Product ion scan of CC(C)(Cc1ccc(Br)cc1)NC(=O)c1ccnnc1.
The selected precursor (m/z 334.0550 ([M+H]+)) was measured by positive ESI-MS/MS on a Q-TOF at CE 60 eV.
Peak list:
124.051 41 C5H6N3O+
107.025 18 C5H3N2O+
97.040 5
96.056 8 C4H6N3+
81.046 100 C4H5N2+
80.038 9 C4H4N2+
80.014 5
79.030 17 C4H3N2+
Ion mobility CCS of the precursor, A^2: 171.0
